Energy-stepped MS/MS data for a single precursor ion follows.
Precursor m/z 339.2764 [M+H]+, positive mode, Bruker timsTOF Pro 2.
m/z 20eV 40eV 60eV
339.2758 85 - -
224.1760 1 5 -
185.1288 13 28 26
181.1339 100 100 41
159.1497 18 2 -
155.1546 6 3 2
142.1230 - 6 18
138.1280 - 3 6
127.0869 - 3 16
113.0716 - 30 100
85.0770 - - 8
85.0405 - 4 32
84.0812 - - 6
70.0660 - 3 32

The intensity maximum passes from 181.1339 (C10H17N2O+) at low energy to 113.0716 (C5H9N2O+) at high energy.
1. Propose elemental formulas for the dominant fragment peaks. 185.1288 C9H17N2O2+, 181.1339 C10H17N2O+, 159.1497 C8H19N2O+, 142.1230 C8H16NO+, 127.0869 C6H11N2O+, 113.0716 C5H9N2O+, 85.0405 C3H5N2O+, 70.0660 C4H8N+
2. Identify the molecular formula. C18H34N4O2
3. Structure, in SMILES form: N1(C2CCCC2)CCC(NC(=O)NCCN2CC(C)OC(C)C2)C1
